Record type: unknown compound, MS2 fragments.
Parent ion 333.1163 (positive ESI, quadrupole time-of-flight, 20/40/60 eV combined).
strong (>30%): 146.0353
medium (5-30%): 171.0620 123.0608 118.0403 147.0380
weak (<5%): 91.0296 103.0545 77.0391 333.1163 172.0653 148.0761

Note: [M+H]+ assumed; M = 333.1163 - 1.0073 = 332.1090 Da.
75 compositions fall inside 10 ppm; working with C16H14F2N4O2 (+1.6 ppm; RDBE 11).
Fragment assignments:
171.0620 C9H9F2O+, loss of C7H6N4O
146.0353 C7H4N3O+, loss of C9H11F2NO
123.0608 C8H8F+, loss of C8H7FN4O2
118.0403 C6H4N3+, loss of C10H11F2NO2
Parts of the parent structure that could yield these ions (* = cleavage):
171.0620 *Cc1cc(C)ccc1OC(F)F
146.0353 *C(=O)c1cnn2cccnc12
118.0403 *c1cnn2cccnc12
Final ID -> Cc1ccc(OC(F)F)c(CNC(=O)c2cnn3cccnc23)c1 | C16H14F2N4O2
Exact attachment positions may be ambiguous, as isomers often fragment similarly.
